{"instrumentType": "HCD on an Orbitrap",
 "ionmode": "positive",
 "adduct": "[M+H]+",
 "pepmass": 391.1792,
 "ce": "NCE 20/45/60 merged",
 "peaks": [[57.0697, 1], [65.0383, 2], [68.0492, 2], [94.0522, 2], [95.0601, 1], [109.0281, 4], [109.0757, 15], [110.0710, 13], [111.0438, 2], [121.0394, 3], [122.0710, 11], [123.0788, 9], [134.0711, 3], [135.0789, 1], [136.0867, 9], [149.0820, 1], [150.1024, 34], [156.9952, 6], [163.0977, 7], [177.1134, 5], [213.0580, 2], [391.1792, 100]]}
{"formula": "C19H26N4O3S", "smiles": "S(=O)(=O)(c1ccc(OCCCC)cc1)N1CCN(c2ncncc2C)CC1"}
